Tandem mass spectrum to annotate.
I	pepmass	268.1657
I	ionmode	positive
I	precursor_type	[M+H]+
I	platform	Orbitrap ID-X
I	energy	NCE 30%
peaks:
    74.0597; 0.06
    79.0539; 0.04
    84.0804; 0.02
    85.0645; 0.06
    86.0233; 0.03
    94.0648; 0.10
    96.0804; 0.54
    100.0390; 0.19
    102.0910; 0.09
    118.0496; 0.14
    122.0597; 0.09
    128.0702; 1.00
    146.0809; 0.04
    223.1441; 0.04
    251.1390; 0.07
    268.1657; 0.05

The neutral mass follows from [M+H]+ as 268.1657 - 1.0073 = 267.1584 Da.
Exam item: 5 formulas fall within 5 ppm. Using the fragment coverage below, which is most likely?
C13H21N3O3 +0.5 ppm, 100%
C11H23F2N3S +1.3 ppm, 25%
C7H22N7O2P +4.4 ppm, 79%
Formula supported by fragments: C13H21N3O3, +0.5 ppm, RDBE 5.
Subformula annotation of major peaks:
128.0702 C6H10NO2+, loss of C7H12N2O
102.0910 C5H12NO+, loss of C8H10N2O2
100.0390 C4H6NO2+, loss of C9H16N2O
96.0804 C6H10N+, loss of C7H12N2O3
94.0648 C6H8N+, loss of C7H14N2O3
Fragmentation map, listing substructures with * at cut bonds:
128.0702 *C(=O)N1CCC(OC)C1
102.0910 *N1CCC(OC)C1
94.0648 *C1CN(*)CC12CC2
Final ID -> COC1CCN(C(=O)C(=O)N2CC(N)C3(CC3)C2)C1 | C13H21N3O3
